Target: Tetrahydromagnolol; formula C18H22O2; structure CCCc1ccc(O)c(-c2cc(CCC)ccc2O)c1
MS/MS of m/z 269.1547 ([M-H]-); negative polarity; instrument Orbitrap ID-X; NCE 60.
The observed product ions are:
strong (>30%): 225.0916 [C15H13O2-] 240.1151 [C16H16O2-]
medium (5-30%): 193.0654 [C14H9O-] 196.0523 [C13H8O2-] 222.1045 [C16H14O-] 223.1124 [C16H15O-] 239.1073 [C16H15O2-] 251.1437 [C18H19O-] 269.1544 [C18H21O2-]
weak (<5%): 211.0761 [C14H11O2-] 249.1280
